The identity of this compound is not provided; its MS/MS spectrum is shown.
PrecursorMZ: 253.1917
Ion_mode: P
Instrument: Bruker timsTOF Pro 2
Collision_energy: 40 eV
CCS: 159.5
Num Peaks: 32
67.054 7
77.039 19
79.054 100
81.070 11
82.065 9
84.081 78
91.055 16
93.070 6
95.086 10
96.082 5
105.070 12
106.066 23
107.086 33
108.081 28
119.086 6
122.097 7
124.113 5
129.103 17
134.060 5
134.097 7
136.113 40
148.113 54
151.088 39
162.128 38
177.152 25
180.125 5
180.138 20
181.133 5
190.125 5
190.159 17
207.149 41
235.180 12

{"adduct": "[M+H]+", "neutral_mass": "252.1838", "fragments": "207.149 C12H19N2O+; 162.128 C11H16N+; 151.088 C8H11N2O+; 148.113 C10H14N+; 136.113 C9H14N+; 107.086 C8H11+; 84.081 C5H10N+; 79.054 C6H7+", "formula": "C14H24N2O2", "smiles": "CC1(C)CN(CC(N)=O)CC2(CC3CCC2C3)O1"}
